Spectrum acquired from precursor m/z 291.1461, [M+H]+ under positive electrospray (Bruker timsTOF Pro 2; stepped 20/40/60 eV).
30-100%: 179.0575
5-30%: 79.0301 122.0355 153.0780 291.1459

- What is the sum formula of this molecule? C14H18N4O3
- Groups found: amide
- Can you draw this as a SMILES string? CNC(=O)c1ccc(NC(=O)C2CCOC2C2CC2)nn1
